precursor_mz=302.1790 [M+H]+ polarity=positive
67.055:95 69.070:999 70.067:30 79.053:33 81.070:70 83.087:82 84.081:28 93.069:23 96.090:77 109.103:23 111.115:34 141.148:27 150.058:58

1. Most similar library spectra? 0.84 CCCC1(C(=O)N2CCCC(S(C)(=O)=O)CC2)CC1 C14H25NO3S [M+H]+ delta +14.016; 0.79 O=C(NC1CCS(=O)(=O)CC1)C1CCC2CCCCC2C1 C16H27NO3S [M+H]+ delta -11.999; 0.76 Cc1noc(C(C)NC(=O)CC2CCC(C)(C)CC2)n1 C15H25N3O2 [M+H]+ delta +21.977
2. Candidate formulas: C15H27NO3S (+1.9 ppm), C11H26F2N3O2P (-4.5 ppm), C13H24FN5S (-6.4 ppm), C8H24FN7O2S (+7.0 ppm); 12 CHNOPSFCl formulas within 10 ppm
3. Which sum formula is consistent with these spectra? C15H27NO3S
4. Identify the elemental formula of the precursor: C15H28NO3S+
5. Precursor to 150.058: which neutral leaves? C10H16O
6. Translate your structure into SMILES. CC1(C)CCCCC1CC(=O)N1CCS(=O)(=O)C(C)C1
7. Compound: 4-[2-(2,2-dimethylcyclohexyl)acetyl]-2-methyl-1lambda6-thiomorpholine-1,1-dione
8. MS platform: Bruker timsTOF Pro 2
9. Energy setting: 60 eV
10. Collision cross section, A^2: 174.4
